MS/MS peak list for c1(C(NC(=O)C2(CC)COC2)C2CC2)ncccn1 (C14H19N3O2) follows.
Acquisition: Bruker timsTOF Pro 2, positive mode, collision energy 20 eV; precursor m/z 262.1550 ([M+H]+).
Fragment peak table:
m/z & Abund & Annotation \\
118.0530 & 5 & C7H6N2+ \\
131.0609 & 6 & C8H7N2+ \\
133.0766 & 100 & C8H9N2+ \\
174.1030 & 3 & C10H12N3+ \\
214.1344 & 2 & C13H16N3+ \\
232.1452 & 23 & C13H18N3O+ \\
262.1559 & 10 & C14H20N3O2+ \\
